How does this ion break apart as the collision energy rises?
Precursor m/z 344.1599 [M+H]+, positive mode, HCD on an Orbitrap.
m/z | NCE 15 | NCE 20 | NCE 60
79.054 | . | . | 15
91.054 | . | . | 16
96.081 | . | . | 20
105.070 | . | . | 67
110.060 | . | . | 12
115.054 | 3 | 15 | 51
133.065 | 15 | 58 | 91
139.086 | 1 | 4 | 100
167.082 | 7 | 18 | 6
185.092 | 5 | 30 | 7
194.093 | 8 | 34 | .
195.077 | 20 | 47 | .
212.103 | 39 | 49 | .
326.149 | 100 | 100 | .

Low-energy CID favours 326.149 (C18H20N3O3+), whereas high-energy CID favours 139.086 (C7H11N2O+).
1. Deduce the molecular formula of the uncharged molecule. C18H21N3O4
2. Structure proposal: O=C(CN1C(=O)NC2(CCCC2)C1=O)NC1c2ccccc2CC1O
